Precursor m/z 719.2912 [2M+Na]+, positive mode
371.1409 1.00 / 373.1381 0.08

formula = C18H24N2O3S
instrument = Bruker timsTOF Pro 2
collision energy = 40 eV
ccs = 258.2
